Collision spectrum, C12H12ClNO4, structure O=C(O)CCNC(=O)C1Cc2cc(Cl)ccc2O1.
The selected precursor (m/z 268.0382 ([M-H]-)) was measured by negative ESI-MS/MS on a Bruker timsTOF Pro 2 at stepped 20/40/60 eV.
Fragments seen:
+++ [> 30 %]: 153.011 [C8H6ClO-]; 196.017 [C9H7ClNO2-]; 268.038 [C12H11ClNO4-] | ++ [5–30 %]: 88.040 [C3H6NO2-]; 178.007 [C9H5ClNO-] | + [≤ 5 %]: 117.034 [C8H5O-]; 225.033
